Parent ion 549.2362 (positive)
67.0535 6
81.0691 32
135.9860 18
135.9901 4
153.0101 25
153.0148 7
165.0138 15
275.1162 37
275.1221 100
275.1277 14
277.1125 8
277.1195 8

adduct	[2M+H]+
neutral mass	274.1140
formula	C15H18N2OS
groups	amide, nitrile, pyrrolidine, thiophene
smiles	C(=O)(c1sccc1C#N)N1CCC2(CCCCC2)C1
instrument	Bruker timsTOF Pro 2
collision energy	60 eV
ccs	237.0
